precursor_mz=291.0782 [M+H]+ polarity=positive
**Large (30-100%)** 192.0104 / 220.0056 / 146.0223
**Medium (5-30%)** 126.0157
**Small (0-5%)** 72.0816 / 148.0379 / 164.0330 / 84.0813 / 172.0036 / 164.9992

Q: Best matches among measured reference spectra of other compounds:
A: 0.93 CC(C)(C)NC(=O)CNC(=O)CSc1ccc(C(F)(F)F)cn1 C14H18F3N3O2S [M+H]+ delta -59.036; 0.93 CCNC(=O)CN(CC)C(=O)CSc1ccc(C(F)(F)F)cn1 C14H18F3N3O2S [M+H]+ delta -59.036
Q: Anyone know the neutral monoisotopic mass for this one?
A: 290.0701
Q: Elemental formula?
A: C12H13F3N2OS
Q: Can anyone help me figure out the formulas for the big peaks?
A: 220.0056 C8H5F3NOS+, 192.0104 C7H5F3NS+, 146.0223 C6H3F3N+, 72.0816 C4H10N+
Q: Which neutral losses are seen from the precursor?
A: C4H9N (pyrrolidine) to 220.0056
Q: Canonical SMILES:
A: O=C(CSc1ccc(C(F)(F)F)cn1)N1CCCC1
Q: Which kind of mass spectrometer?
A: Bruker timsTOF Pro 2
Q: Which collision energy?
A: 20/40/60 eV combined
Q: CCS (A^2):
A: 159.0
